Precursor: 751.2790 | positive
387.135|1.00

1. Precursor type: [2M+Na]+
2. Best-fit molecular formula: C18H24N2O4S
3. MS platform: Bruker timsTOF Pro 2
4. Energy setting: 60 eV
5. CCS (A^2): 259.5
